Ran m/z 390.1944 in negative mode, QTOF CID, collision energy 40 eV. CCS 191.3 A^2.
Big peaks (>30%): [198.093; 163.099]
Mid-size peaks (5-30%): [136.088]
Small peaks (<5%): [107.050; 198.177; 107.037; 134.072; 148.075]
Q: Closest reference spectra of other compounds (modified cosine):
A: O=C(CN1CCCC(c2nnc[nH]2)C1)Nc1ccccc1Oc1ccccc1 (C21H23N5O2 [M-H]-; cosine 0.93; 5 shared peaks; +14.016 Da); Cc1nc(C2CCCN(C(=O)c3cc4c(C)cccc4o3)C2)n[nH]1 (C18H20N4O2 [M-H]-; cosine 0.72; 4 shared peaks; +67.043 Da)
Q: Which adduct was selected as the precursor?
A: [M-H]-
Q: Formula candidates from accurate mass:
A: C19H34FNO2S2 (+0.5 ppm), C22H25N5O2 (+2.2 ppm), C12H32ClFN7O2P (-2.8 ppm), C10H31FN9O2PS (-6.7 ppm); 63 CHNOPSFCl formulas within 10 ppm
Q: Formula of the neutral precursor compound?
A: C22H25N5O2
Q: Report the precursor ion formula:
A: C22H24N5O2-
Q: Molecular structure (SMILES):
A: Cc1ccc(Oc2ccccc2NC(=O)CN2CCCC(c3nnc[nH]3)C2)cc1
